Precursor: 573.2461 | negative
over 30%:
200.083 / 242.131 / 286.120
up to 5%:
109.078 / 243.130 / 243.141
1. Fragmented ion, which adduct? [2M-H]-
2. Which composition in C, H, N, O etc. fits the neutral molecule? C15H17N3O3
3. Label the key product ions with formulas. 286.120 C15H16N3O3-; 242.131 C14H16N3O-; 200.083 C11H10N3O-
4. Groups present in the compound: carboxylic acid, amide, benzene ring, pyrazole
5. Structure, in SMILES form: Cc1ccc(NC(=O)c2cnn(C(C)C)c2)cc1C(=O)O
6. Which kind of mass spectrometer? Bruker timsTOF Pro 2
7. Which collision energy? 40 eV
8. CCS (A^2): 234.8
